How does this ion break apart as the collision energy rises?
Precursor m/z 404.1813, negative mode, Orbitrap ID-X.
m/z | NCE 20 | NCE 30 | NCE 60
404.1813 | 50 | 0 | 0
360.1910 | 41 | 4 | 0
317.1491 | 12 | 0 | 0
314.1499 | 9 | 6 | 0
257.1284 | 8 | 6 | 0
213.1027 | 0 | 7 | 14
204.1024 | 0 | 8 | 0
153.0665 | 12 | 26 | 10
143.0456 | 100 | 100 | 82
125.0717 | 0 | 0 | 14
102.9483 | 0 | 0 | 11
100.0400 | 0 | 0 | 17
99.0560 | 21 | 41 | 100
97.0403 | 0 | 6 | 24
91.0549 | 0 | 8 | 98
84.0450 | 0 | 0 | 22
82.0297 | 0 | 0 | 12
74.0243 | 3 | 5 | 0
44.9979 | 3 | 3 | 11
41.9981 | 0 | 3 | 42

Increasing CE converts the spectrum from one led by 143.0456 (C5H7N2O3-) to one led by 99.0560 (C4H7N2O-).
What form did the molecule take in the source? [M-H]-. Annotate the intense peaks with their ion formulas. 360.1910 C19H26N3O4-, 317.1491 C17H21N2O4-, 213.1027 C13H13N2O-, 153.0665 C7H9N2O2-, 143.0456 C5H7N2O3-, 125.0717 C6H9N2O-, 100.0400 C4H6NO2-, 99.0560 C4H7N2O-. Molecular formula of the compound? C20H27N3O6. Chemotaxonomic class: Amino acids, peptides, and analogues. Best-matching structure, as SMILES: N(C(C)C(=O)N1C(=O)N(C)CC1C(=O)O)C(CCc1ccccc1)C(=O)OCC. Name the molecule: imidapril.
